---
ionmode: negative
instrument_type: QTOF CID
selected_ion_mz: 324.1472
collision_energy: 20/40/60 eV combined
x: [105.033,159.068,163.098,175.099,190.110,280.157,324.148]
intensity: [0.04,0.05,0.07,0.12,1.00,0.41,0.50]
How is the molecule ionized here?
[M-H]-
Give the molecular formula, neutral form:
C17H19N5O2
Give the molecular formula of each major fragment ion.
280.157 C16H18N5-; 190.110 C9H12N5-; 175.099 C9H11N4-; 163.098 C8H11N4-; 159.068 C8H7N4-; 105.033 C7H5O-
Does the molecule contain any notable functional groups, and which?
carboxylic acid, benzene ring
Annotation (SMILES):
CC(C)(C)c1nnc2ccc(NCc3ccc(C(=O)O)cc3)nn12
